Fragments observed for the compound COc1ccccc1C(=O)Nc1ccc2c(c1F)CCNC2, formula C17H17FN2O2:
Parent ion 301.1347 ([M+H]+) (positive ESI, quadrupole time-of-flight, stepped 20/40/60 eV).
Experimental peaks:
301.1361 0.48 "C17H18FN2O2+"
281.1294 0.02 "C17H17N2O2+"
272.1092 0.09 "C16H15FNO2+"
263.1190 0.03
135.0453 1.00 "C8H7O2+"
92.0268 0.06
77.0398 0.14
